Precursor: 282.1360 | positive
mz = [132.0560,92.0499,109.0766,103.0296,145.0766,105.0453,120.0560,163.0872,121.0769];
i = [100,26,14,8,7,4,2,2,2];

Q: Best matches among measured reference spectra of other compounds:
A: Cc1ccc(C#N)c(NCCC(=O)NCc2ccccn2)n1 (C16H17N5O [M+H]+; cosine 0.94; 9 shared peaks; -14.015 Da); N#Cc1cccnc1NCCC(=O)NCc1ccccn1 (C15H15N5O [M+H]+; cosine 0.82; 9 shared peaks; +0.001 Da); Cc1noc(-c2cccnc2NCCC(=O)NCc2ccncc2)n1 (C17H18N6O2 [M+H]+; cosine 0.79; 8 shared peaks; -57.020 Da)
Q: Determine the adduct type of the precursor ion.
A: [M+H]+
Q: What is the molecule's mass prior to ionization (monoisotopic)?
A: 281.1277
Q: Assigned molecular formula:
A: C15H15N5O
Q: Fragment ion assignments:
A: 145.0766 C9H9N2+, 132.0560 C7H6N3+, 109.0766 C6H9N2+, 105.0453 C6H5N2+, 103.0296 C6H3N2+, 92.0499 C6H6N+
Q: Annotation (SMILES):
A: N#Cc1ccc(NCCC(=O)NCc2ccccn2)nc1
Q: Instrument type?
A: Bruker timsTOF Pro 2
Q: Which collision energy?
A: 40 eV
Q: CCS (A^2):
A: 170.3
